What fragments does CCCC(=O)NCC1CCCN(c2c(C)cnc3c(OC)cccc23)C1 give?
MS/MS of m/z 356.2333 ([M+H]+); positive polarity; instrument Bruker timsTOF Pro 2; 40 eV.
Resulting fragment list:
98.0969:38[C6H12N+] 159.0684:55[C10H9NO+] 187.0877:64[C11H11N2O+] 188.0945:40[C11H12N2O+] 189.1028:124[C11H13N2O+] 201.1030:140[C12H13N2O+] 213.1031:46[C13H13N2O+] 215.1181:31[C13H15N2O+] 239.1186:68[C15H15N2O+] 241.1341:105[C15H17N2O+] 254.1419:91[C16H18N2O+] 257.1652:340[C16H21N2O+] 269.1652:36[C17H21N2O+] 286.1920:102[C17H24N3O+] 356.2336:999[C21H30N3O2+]
